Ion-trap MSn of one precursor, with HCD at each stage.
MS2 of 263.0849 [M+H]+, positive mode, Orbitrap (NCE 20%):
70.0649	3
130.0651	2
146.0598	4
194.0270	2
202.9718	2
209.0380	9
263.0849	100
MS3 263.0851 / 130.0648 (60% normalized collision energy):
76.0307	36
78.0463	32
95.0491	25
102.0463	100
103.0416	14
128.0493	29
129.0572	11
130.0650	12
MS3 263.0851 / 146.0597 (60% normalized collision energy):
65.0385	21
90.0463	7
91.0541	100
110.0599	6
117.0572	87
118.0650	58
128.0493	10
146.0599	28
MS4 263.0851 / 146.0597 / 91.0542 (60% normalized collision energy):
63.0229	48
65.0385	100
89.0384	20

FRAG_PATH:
C13H15N2O2S+, minus C4H7NO2S gives C9H8N+
1. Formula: C13H14N2O2S
2. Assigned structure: c1(S(=O)(=O)NCC2CC2)ccc2ncccc2c1
